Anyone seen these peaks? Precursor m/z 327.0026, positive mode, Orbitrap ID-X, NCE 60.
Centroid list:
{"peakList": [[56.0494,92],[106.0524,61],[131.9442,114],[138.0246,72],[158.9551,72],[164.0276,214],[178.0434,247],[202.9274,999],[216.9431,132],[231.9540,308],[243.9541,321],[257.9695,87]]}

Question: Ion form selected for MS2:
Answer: [M+H]+
Question: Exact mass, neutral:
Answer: 325.9949
Question: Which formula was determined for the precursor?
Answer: C10H12BrN6S+
Question: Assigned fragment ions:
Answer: 243.9541 C7H7BrN3S+; 231.9540 C6H7BrN3S+; 202.9274 C5H4BrN2S+; 178.0434 C8H8N3S+; 164.0276 C7H6N3S+
Question: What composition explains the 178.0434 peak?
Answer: C8H8N3S+
Question: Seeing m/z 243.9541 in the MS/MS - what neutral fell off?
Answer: C3H5N3
Question: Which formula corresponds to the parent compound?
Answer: C10H11BrN6S
Question: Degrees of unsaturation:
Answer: 8
Question: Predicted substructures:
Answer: aniline nitrogen; thioether; pyrimidine; aryl bromide
Question: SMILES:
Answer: CSc1ncc(Br)c(N2CC(n3nccn3)C2)n1
